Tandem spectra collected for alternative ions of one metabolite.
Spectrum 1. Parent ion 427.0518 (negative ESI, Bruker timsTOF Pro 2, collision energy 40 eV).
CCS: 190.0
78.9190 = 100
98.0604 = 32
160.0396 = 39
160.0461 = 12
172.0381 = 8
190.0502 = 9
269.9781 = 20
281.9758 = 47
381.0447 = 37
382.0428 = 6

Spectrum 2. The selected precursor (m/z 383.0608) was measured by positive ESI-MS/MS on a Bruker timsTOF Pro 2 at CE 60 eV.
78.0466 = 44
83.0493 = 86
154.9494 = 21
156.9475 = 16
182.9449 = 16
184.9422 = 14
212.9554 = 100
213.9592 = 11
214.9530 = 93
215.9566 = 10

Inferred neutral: 382.0536 from 427.0518 as [M+HCOO]-; 382.0535 from 383.0608 as [M+H]+
{"formula": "C16H19BrN2O4", "fragments": "from the [M+H]+ precursor, 212.9554 C8H6BrO2+, 182.9449 C7H4BrO+, 154.9494 C6H4Br+, 83.0493 C5H7O+, 78.0466 C6H6+", "name": "N-[(7-bromo-1,3-dioxaindan-5-yl)methyl]-3-[(2-methylcyclopropyl)formamido]propanamide", "smiles": "CC1CC1C(=O)NCCC(=O)NCc1cc(Br)c2c(c1)OCO2"}
